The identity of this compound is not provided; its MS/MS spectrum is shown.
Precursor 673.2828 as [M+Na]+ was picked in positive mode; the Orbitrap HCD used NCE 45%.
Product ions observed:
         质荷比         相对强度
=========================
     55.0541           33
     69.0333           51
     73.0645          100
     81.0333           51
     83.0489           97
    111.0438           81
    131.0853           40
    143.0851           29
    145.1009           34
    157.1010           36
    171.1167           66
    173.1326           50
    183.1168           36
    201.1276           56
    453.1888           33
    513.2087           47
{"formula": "C33H46O13", "groups": "ester; epoxide", "smiles": "C1=COC2OC(C3(C)C(C)CC(OC(C)=O)C4(COC(C)=O)C3CC(OC(C)=O)C(OC(=O)C(C)(CC)OC(C)=O)C43CO3)CC12", "name": "Clerodendrin b acetate"}
